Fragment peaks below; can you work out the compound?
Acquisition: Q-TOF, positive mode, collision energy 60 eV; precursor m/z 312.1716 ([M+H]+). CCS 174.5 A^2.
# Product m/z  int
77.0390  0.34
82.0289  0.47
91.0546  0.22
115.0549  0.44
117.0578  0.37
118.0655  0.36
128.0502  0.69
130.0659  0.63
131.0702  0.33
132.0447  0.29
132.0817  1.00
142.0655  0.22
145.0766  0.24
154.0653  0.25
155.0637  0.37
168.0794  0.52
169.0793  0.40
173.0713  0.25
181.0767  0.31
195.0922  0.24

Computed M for [M+H]+: 312.1716 - 1.0073 = 311.1643
Got 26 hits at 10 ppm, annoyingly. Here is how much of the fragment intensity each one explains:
C11H21N9S +0.8 ppm, 86%
C16H26NO3P -2.3 ppm, 85%
C18H21N3O2 +3.0 ppm, 90%
C11H18FN9O +8.0 ppm, 93%
Coverage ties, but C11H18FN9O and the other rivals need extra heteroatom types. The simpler C18H21N3O2 is right (+3.0 ppm; RDBE 10).
Annotated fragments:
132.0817 C9H10N+, loss of C9H12N2O2
130.0659 C9H8N+, loss of C9H14N2O2
128.0502 C9H6N+, loss of C9H16N2O2
118.0655 C8H8N+, loss of C10H14N2O2
117.0578 C8H7N+, loss of C10H15N2O2
115.0549 C9H7+, loss of C9H15N3O2
77.0390 C6H5+, loss of C12H17N3O2; phenyl
Structural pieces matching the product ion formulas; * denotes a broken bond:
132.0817 *C1CCc2ccccc2N1*
130.0659 *C1CCc2ccccc2N1*
128.0502 *C1CCc2ccccc2N1*
77.0390 *c1ccccc1*
Formula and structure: C18H21N3O2; CCCC1CCc2ccccc2N1C(=O)c1cc(OC)ncn1
